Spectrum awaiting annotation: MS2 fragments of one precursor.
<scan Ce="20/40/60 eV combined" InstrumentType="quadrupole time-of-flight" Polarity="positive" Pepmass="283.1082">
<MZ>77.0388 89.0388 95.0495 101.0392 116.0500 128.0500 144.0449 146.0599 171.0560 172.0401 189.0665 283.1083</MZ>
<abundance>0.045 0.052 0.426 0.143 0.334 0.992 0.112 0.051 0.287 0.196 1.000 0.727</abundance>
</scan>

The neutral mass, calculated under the [M+H]+ assumption, is 283.1082 - 1.0073 = 282.1009 Da.
32 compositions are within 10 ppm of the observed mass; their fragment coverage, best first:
C10H15N6O2P +5.4 ppm, 100%
C16H14N2O3 +1.7 ppm, 99%
C9H11FN8O2 +7.2 ppm, 99%
Rather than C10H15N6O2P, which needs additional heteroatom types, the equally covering C16H14N2O3 is selected (+1.7 ppm, RDBE 11).
Annotated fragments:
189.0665 C10H9N2O2+, loss of C6H6O
172.0401 C10H6NO2+, loss of C6H9NO
171.0560 C10H7N2O+, loss of C6H8O2
146.0599 C9H8NO+, loss of C7H7NO2
144.0449 C9H6NO+, loss of C7H9NO2
128.0500 C9H6N+, loss of C7H9NO3
116.0500 C8H6N+, loss of C8H9NO3
95.0495 C6H7O+, loss of C10H8N2O2
77.0388 C6H5+, loss of C10H10N2O3; phenyl
Annotation: CC(NC(=O)c1cc(O)nc2ccccc12)c1ccco1, C16H14N2O3
Stereochemistry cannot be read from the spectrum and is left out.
